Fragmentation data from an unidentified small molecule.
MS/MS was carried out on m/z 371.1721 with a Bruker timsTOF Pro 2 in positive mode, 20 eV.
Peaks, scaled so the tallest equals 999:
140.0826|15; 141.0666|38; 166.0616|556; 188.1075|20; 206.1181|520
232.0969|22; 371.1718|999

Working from [M+H]+: M = 371.1721 - 1.0073 = 370.1648 Da.
Of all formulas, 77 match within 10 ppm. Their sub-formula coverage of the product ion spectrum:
C12H22N10O2S +0.1 ppm, 100%
C16H23FN4O5 -1.1 ppm, 100%
C19H22N4O4 +1.9 ppm, 100%
C17H27N2O5P -2.5 ppm, 100%
C14H23ClN8O2 +4.3 ppm, 100%
Rather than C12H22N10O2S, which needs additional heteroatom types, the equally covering C19H22N4O4 is selected (+1.9 ppm, RDBE 11).
Given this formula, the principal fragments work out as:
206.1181 C12H16NO2+, loss of C7H7N3O2
166.0616 C7H8N3O2+, loss of C12H15NO2
Each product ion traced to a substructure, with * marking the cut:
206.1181 *N1CCC(c2ccccc2C(=O)O)CC1
166.0616 *C(=O)Nc1cc(COC)ncn1
The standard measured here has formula C19H22N4O4 and structure COCc1cc(NC(=O)N2CCC(c3ccccc3C(=O)O)CC2)ncn1.
